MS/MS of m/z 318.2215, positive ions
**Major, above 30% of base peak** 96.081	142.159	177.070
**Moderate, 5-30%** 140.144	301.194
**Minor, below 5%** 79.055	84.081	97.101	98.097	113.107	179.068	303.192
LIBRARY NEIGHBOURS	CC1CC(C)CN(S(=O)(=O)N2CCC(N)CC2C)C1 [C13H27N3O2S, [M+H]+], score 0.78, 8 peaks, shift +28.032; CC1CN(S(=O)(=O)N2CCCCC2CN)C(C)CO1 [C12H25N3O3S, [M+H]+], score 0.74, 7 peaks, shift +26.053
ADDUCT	[M+H]+
CANDIDATE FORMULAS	C15H31N3O2S (+1.7 ppm), C16H32NO3P (+7.1 ppm), C17H29F2NO2 (-7.6 ppm); 10 CHNOPSFCl formulas within 10 ppm
FORMULA	C15H31N3O2S
RDBE	2
GROUPS	primary amine; sulfonamide; piperidine
SMILES	C1CN(S(=O)(=O)N2CCC(C(C)(C)C)CC2)CCC1CN
NAME	1-{1-[(4-tert-butylpiperidin-1-yl)sulfonyl]piperidin-4-yl}methanamine
INSTRUMENT	Bruker timsTOF Pro 2
COLLISION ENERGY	40 eV
CCS	183.8
